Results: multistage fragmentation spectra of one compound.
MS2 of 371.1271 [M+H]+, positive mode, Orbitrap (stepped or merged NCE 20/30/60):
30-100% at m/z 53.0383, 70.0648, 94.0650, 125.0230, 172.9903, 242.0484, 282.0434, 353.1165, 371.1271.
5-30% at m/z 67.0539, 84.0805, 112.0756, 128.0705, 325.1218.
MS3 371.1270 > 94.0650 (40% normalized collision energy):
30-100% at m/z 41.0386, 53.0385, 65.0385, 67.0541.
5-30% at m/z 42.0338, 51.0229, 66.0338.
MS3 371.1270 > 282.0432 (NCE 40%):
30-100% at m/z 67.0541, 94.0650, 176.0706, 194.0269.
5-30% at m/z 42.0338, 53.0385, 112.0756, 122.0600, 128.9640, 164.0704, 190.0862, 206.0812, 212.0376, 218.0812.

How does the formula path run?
C16H23N2O6S+ -(C10H15NO6S)-> C6H8N+
C16H23N2O6S+ -(C4H11NO)-> C12H12NO5S+
Molecular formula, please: C16H22N2O6S. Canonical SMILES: Cc1oc(C(=O)N2CCCC(C(=O)O)C2)cc1S(=O)(=O)N1CCCC1.
